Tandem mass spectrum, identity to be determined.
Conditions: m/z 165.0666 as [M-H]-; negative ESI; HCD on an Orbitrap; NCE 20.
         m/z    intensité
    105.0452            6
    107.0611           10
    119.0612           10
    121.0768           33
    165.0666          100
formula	C8H10N2O2
smiles	O=C(O)Cn1ccc(C2CC2)n1
